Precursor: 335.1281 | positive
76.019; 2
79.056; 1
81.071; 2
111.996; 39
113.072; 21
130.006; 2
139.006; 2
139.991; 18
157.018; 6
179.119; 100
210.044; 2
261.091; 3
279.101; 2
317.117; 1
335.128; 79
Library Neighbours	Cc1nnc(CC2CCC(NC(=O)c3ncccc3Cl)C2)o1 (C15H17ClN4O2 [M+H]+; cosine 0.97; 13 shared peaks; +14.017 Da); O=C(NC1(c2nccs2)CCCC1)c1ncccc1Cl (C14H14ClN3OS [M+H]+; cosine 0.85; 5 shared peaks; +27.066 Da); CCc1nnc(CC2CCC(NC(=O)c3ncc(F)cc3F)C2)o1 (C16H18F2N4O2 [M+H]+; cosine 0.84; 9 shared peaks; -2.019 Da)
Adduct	[M+H]+
Formula	C16H19ClN4O2
Fragments	179.119 C10H15N2O+; 157.018 C6H6ClN2O+; 139.991 C6H3ClNO+; 113.072 C5H9N2O+; 111.996 C5H3ClN+
Name	3-chloro-N-[(1S,3R)-3-[(5-ethyl-1,3,4-oxadiazol-2-yl)methyl]cyclopentyl]pyridine-2-carboxamide
Smiles	CCc1nnc(CC2CCC(NC(=O)c3ncccc3Cl)C2)o1
Instrument	Bruker timsTOF Pro 2
Collision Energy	stepped 20/40/60 eV
Ccs	175.5
